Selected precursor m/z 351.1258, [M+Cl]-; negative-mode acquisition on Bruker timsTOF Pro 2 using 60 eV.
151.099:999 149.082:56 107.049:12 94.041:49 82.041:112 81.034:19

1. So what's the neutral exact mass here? 316.1569
2. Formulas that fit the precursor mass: C13H24N4O3S (-1.6 ppm), C11H23F3N4OS (+6.1 ppm), C20H25ClO (-9.5 ppm); 35 CHNOPSFCl formulas within 10 ppm
3. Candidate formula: C13H24N4O3S
4. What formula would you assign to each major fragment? 151.099 C7H11N4-; 149.082 C7H9N4-; 82.041 C3H4N3-
5. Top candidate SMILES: COC(CS(=O)(=O)N1CCCC(c2nnc[nH]2)C1)C(C)C
